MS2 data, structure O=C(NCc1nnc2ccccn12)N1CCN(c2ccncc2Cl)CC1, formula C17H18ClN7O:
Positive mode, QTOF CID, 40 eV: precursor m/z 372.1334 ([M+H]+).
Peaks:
mz_values: [78.035, 129.023, 132.056, 155.038, 175.061, 176.071, 198.078, 199.088, 224.059]
intensity_values: [4, 2, 100, 11, 48, 2, 11, 4, 3]
CCS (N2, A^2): 176.8
